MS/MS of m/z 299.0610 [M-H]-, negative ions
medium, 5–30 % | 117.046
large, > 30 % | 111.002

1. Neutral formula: C14H12N4O2S
2. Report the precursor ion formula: C14H11N4O2S-
3. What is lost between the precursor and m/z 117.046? C7H6N2O2S
4. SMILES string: N#Cc1cccc(NC(=O)OCCSc2ncccn2)c1
5. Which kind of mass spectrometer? Orbitrap ID-X
6. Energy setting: NCE 15
